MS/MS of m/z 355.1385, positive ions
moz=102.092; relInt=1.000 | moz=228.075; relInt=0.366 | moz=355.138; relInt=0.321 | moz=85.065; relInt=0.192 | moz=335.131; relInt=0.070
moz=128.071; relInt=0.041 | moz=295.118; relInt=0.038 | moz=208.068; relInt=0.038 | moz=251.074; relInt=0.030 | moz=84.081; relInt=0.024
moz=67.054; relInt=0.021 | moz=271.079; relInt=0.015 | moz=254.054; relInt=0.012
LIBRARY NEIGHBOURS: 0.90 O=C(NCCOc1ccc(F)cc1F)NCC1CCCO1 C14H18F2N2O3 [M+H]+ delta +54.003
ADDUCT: [M+H]+
NEUTRAL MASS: 354.1304
FORMULA: C16H17F3N4O2
FRAGMENTS: 228.075 C10H9F3N3+, 102.092 C5H12NO+, 85.065 C5H9O+
RDBE: 9
NAME: 1-[(oxolan-2-yl)methyl]-3-[1-phenyl-5-(trifluoromethyl)-1H-pyrazol-4-yl]urea
SMILES: O=C(NCC1CCCO1)Nc1cnn(-c2ccccc2)c1C(F)(F)F
INSTRUMENT: Bruker timsTOF Pro 2
COLLISION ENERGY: 20 eV
CCS: 178.8
